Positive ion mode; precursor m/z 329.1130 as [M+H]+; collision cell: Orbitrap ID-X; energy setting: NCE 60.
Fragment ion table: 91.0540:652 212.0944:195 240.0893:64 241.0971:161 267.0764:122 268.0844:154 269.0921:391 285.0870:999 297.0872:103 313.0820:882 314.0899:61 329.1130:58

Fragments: 313.0820 C16H13N2O5+; 285.0870 C15H13N2O4+; 269.0921 C15H13N2O3+
Formula: C17H16N2O5
Class: Organoheterocyclic compounds > Diazanaphthalenes > Naphthyridines
Smiles: COc1cc2nc(O)c3c(C)nc(C)c(C(=O)O)c3c2cc1OC
